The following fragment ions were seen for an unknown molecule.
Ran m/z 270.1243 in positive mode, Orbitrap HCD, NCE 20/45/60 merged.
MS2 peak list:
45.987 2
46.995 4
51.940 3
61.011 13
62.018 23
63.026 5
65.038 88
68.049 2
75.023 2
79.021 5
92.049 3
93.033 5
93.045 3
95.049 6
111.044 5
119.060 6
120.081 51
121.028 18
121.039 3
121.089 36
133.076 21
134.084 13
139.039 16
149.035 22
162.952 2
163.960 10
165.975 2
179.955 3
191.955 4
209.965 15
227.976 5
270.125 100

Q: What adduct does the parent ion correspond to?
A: [M+H]+
Q: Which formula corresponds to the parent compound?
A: C15H15N3O2
Q: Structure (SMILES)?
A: CN(C)c1ccc(N=Nc2ccc(C(=O)O)cc2)cc1
